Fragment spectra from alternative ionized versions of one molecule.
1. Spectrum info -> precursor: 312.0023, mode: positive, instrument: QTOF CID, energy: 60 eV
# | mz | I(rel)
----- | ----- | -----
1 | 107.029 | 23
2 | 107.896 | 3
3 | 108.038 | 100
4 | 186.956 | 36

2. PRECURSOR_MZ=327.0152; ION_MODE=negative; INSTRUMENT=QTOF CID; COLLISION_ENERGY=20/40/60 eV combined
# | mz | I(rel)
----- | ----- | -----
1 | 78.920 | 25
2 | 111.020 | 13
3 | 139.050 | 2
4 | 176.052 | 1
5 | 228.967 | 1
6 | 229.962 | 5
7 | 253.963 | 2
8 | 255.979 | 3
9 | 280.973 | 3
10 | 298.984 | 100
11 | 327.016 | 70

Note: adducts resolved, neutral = 328.0216 from 312.0023 as [M+H-NH3]+; 328.0225 from 327.0152 as [M-H]-.
1. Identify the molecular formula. C13H14BrFN2O2
2. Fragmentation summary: from the [M+H-NH3]+ precursor, 186.956 C7H5BrF+, 108.038 C7H5F+, 107.029 C7H4F+
3. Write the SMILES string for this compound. Cc1c(Br)cc(F)cc1C(=O)NC1(C(N)=O)CCC1
